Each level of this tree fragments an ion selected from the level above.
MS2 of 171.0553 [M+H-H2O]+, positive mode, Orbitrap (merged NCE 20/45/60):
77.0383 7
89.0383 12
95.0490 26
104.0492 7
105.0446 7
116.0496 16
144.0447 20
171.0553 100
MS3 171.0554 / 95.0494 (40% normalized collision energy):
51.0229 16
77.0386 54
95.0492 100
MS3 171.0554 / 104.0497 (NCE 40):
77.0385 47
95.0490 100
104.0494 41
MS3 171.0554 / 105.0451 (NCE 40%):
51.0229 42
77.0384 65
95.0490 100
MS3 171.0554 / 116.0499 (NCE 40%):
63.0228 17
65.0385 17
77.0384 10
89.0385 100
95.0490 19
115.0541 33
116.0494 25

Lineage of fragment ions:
C10H7N2O+, minus C2HNO gives C8H6N+
Molecular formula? C10H8N2O2
Propose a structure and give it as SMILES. O=C(O)c1cn[nH]c1-c1ccccc1
